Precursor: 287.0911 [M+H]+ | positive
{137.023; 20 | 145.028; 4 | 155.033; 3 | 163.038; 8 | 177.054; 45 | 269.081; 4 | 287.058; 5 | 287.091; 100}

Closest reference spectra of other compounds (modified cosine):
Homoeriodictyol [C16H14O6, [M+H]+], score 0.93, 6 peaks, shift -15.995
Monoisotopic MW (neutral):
286.0841
Which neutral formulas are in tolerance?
C16H14O5 (-1.0 ppm), C8H18N2O7S (+1.2 ppm), C8H16ClFN4O4 (-2.1 ppm); 22 CHNOPSFCl formulas within 5 ppm
So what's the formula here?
C16H14O5
MS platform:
Orbitrap ID-X
Collision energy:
NCE 20
